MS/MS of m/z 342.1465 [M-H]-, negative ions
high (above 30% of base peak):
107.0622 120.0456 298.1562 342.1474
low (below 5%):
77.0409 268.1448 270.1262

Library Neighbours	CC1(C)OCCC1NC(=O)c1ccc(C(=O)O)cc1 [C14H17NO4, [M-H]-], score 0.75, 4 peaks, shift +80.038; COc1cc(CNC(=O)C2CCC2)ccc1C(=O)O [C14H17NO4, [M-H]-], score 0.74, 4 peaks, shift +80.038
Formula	C18H21N3O4
Fragments	298.1562 C17H20N3O2-, 270.1262 C15H16N3O2-, 120.0456 C7H6NO-, 107.0622 C6H7N2-
Neutral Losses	CO2 (carbon dioxide) to 298.1562
Smiles	CCn1nccc1C1OCCC1CNC(=O)c1cccc(C(=O)O)c1
Instrument	Bruker timsTOF Pro 2
Collision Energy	20/40/60 eV combined
Ccs	189.6
